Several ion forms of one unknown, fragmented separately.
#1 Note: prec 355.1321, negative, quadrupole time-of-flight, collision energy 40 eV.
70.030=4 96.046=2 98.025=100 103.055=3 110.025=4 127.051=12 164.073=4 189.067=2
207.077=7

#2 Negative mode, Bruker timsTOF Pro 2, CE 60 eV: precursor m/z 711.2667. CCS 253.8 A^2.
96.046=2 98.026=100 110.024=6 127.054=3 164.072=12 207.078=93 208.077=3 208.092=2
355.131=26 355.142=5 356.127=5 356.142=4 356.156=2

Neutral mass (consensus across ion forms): 356.1394 from 355.1321 as [M-H]-, 356.1370 from 711.2667 as [2M-H]-
formula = C19H20N2O5
fragments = from the [2M-H]- precursor, 355.131 C19H19N2O5-, 207.078 C10H11N2O3-, 164.072 C9H10NO2-, 110.024 C5H4NO2-, 98.026 C4H4NO2-
name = 3-({1-[(furan-2-yl)methyl]-5-oxopyrrolidin-3-yl}formamido)-3-phenylpropanoic acid
smiles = c1ccoc1CN1CC(C(=O)NC(CC(=O)O)c2ccccc2)CC1=O
